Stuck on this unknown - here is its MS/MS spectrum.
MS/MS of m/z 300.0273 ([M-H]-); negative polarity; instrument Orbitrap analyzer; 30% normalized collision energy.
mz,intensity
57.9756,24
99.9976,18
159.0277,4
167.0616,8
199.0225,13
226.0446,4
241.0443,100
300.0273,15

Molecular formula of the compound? C14H11N3OS2. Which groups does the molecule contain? amide, thioether, benzene ring. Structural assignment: O=C(CSc1ccc2ccccc2c1)Nc1nncs1.
